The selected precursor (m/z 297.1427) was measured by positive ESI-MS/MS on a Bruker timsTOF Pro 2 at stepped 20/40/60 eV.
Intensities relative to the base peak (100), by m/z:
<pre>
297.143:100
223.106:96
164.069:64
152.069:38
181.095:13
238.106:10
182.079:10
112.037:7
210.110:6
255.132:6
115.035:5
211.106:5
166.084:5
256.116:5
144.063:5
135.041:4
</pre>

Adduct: [M+H]+
Neutral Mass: 296.1348
Precursor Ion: C12H20F3N2O3+
Fragments: 238.106 C10H15F3NO2+; 223.106 C9H14F3N2O+; 181.095 C7H12F3N2+; 164.069 C7H9F3N+; 152.069 C6H9F3N+
Neutral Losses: C3H6O2 (C3H6O2 (methyl acetate or propionic acid)) to 223.106
Formula: C12H19F3N2O3
Rdbe: 3
Groups: amide; piperidine; trifluoromethyl
Smiles: CCOCC(=O)N1CC(NC(C)=O)CCC1C(F)(F)F
